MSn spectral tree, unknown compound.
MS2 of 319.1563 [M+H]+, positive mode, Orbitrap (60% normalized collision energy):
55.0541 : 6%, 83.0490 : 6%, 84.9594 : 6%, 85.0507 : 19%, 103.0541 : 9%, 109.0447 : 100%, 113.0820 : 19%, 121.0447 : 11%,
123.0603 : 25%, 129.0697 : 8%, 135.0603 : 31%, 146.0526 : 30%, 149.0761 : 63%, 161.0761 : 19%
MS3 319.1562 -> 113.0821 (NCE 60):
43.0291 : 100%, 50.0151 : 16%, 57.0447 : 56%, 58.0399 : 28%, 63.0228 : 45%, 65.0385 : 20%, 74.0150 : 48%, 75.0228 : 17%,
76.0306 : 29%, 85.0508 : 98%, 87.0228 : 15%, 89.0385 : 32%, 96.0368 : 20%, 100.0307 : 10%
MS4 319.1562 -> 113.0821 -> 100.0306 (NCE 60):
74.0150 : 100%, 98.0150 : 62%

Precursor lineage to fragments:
C16H20FN4O2+ -(C12H11FO2)-> C4H9N4+
- Based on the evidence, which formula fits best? C16H19FN4O2
- Please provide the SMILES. CCn1cnnc1NC(=O)C1(c2cccc(F)c2)CCOCC1
